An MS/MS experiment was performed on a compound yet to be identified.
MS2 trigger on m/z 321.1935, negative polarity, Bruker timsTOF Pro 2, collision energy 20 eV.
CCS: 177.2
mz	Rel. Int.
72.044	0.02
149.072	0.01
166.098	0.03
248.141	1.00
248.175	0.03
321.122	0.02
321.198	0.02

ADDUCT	[M-H]-
FORMULA	C16H26N4O3
SMILES	CNC(=O)CC1(O)CCCN(C(=O)Cc2c(C)nn(C)c2C)C1
